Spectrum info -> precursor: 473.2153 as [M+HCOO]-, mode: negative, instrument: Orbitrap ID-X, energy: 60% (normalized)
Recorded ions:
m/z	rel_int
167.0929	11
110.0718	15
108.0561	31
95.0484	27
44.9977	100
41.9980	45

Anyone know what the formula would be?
C21H28N6O4
Looking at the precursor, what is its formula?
C22H29N6O6-
Anything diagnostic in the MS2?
41.9980 = cyanate
SMILES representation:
CNC(=O)Cn1nc(NC(=O)NC(C)c2ccc(OCC(=O)NC3CC3)cc2)cc1C
